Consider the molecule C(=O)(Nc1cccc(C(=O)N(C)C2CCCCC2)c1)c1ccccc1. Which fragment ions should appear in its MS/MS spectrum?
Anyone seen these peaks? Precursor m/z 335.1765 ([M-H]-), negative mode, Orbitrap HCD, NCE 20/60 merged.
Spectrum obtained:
335.1765|1000 [C21H23N2O2-]; 41.9980|84 [CNO-]; 92.0499|61 [C6H6N-]; 175.0504|58 [C9H7N2O2-]; 253.0973|49 [C15H13N2O2-]; 195.0681|21 [C13H9NO-]
